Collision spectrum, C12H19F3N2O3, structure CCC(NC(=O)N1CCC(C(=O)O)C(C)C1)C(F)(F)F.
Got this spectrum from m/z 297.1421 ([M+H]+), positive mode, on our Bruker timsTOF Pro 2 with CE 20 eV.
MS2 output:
strong (>30%): 98.097 [C6H12N+] 126.092 [C7H12NO+] 144.103 [C7H14NO2+] 170.082 [C8H12NO3+] 297.143 [C12H20F3N2O3+]
medium (5-30%): 124.076 142.087 [C7H12NO2+] 251.137 [C11H18F3N2O+] 279.133 [C12H18F3N2O2+]
weak (<5%): 152.071
